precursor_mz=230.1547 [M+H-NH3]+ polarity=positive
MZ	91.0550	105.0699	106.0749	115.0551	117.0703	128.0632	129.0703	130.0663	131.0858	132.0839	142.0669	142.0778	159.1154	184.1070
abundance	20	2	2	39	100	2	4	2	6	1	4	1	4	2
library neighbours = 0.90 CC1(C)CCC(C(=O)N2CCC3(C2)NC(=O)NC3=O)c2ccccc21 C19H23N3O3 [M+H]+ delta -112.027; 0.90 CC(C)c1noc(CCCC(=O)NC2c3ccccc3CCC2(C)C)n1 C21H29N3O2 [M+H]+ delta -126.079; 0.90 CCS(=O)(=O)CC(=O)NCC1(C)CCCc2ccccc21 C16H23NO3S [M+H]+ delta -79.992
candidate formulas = C12H23FN2O2 (-1.6 ppm), C15H22N2O (+3.1 ppm), C13H27O2P (-3.6 ppm), C14H27ClO (-4.3 ppm), C8H19FN8 (+9.4 ppm)
formula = C15H22N2O
smiles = CCCC1c2ccccc2CCN1C(=O)CCN
name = 3-amino-1-(1-propyl-1,2,3,4-tetrahydroisoquinolin-2-yl)propan-1-one
instrument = Bruker timsTOF Pro 2
collision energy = 40 eV
ccs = 153.3
